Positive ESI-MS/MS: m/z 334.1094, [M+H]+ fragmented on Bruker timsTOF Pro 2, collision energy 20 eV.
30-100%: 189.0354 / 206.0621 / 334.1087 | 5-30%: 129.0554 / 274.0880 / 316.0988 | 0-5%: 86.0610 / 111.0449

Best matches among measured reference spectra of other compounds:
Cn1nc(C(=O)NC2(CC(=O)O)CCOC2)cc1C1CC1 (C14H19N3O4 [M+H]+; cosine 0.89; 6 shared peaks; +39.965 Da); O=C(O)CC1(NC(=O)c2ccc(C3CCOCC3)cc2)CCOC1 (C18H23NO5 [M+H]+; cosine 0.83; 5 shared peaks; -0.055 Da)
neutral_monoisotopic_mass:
333.1013
Formula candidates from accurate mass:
C10H22ClFN3O4P (+0.2 ppm), C11H20N5O3PS (-1.0 ppm), C17H16FNO5 (+2.6 ppm); 67 CHNOPSFCl formulas within 10 ppm
Which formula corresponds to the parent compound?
C17H16FNO5
Any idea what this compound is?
2-{3-[5-(4-fluorophenyl)furan-2-amido]oxolan-3-yl}acetic acid
Predicted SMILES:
O=C(O)CC1(NC(=O)c2ccc(-c3ccc(F)cc3)o2)CCOC1
